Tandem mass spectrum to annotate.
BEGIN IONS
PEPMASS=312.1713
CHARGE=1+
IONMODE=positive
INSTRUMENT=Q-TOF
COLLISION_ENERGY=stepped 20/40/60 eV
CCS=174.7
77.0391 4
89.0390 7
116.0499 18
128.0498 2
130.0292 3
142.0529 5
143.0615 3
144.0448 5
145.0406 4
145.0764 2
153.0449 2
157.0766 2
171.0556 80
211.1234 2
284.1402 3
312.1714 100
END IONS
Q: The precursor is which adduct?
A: [M+H]+
Q: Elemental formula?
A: C18H21N3O2
Q: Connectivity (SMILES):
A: CC1CN(C(=O)c2ccnn2-c2ccccc2)CC2(CCC2)O1
Q: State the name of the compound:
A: 6-methyl-8-(1-phenyl-1H-pyrazole-5-carbonyl)-5-oxa-8-azaspiro[3.5]nonane
